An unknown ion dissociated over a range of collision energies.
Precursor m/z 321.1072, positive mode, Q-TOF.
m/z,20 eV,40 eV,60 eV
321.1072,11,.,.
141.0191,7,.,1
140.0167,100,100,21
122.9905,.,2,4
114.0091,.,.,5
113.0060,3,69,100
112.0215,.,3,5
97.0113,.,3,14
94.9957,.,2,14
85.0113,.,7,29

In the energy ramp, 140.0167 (C6H6NOS+) starts as the base peak and 113.0060 (C5H5OS+) ends as it.
{"adduct": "[M+H]+", "fragments": "140.0167 C6H6NOS+, 113.0060 C5H5OS+", "formula": "C16H17FN2O2S", "smiles": "NC(=O)c1csc(CN2CCOC(c3cccc(F)c3)C2)c1"}
